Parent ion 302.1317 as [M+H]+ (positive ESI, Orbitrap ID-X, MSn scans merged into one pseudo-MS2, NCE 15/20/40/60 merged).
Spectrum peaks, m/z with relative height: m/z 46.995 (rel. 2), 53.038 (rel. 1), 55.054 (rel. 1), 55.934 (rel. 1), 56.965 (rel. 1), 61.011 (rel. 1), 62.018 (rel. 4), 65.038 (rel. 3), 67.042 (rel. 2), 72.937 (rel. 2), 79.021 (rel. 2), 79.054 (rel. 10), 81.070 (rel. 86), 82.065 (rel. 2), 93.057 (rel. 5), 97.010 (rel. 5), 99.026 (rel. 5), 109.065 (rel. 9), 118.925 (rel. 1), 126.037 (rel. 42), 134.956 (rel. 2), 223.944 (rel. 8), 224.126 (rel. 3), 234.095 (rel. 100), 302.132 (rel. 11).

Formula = C16H19N3OS
Smiles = O=C(NCC(c1ccsc1)n1cccn1)C1CC=CCC1
